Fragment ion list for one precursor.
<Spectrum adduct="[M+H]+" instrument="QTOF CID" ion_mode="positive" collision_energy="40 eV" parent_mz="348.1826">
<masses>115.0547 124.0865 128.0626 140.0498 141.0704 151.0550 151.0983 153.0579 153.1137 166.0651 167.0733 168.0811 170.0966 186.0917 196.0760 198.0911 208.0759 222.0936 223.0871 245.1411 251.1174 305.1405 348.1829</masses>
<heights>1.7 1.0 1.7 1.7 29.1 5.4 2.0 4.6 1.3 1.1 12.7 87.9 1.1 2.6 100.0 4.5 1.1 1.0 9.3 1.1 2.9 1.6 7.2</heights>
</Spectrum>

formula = C20H21N5O
groups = amide; benzene ring; pyridine
smiles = CCc1nnc2n1CCN(C(=O)c1ccc(-c3ccccc3)nc1C)C2
